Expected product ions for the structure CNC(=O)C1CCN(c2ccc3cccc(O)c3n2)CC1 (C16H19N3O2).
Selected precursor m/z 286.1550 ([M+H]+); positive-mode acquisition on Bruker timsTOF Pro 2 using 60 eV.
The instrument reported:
89.0389=18%
116.0499=78% "C8H6N+"
132.0690=8% "C8H8N2+"
144.0450=100% "C9H6NO+"
154.0655=4% "C11H8N+"
159.0681=4%
160.0646=18% "C9H8N2O+"
172.0761=6% "C11H10NO+"
173.0715=68% "C10H9N2O+"
181.0768=6% "C12H9N2+"
183.0686=5% "C12H9NO+"
185.0709=17% "C11H9N2O+"
187.0862=5% "C11H11N2O+"
197.0715=8% "C12H9N2O+"
198.0783=7% "C12H10N2O+"
198.0918=3% "C13H12NO+"
199.0869=21% "C12H11N2O+"
211.0875=11% "C13H11N2O+"
225.1026=7% "C14H13N2O+"
CCS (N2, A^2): 166.6
